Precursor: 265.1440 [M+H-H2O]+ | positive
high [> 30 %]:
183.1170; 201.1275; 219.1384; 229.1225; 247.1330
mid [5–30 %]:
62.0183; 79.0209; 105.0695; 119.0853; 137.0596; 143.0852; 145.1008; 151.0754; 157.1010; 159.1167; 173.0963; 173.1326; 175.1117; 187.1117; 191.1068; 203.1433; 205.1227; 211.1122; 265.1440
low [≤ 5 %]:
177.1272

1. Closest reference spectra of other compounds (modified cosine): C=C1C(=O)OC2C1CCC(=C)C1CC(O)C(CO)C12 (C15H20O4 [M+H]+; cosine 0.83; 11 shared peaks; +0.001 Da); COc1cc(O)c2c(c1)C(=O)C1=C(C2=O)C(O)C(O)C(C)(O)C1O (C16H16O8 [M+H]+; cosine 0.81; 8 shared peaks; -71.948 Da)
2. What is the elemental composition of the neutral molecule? C15H22O5
3. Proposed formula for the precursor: C15H21O4+
4. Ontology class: Prenol lipids / Terpene lactones
5. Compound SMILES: C=C1C(=O)OC2C1CCC(C)C(CCC(=O)O)C2(C)O
6. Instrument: Orbitrap ID-X
7. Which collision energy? NCE 20%
